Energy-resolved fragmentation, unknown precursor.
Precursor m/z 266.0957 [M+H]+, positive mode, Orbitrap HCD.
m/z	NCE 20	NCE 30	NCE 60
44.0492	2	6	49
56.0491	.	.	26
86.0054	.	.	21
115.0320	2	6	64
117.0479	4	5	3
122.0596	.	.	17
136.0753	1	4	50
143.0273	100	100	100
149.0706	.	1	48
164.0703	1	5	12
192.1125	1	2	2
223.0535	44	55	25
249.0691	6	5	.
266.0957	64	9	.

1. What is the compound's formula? C12H15N3O2S
2. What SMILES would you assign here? COc1ccc(NC(=O)CSC2=NCCN2)cc1
